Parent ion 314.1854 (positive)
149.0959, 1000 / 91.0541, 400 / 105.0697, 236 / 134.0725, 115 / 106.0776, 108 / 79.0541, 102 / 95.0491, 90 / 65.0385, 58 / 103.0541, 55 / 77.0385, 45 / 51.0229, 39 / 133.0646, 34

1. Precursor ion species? [M+H]+
2. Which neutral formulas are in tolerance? C8H21F2N9O2 (-1.6 ppm), C18H23N3O2 (-2.9 ppm), C11H28N3O5P (+4.7 ppm), C16H22F3N3 (+4.9 ppm); 13 CHNOPSFCl formulas within 5 ppm
3. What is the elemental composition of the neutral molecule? C18H23N3O2
4. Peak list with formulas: 149.0959 C10H13O+, 105.0697 C8H9+, 91.0541 C7H7+
5. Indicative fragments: 91.0541 = benzyl/tropylium, 77.0385 = phenyl
6. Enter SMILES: Cc1cc(CN(C)C(=O)c2n[nH]c3c2CCC3)cc(C)c1OC
7. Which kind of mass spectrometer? Orbitrap ID-X, MSn scans merged into one pseudo-MS2
8. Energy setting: NCE 15/20/40/60 merged
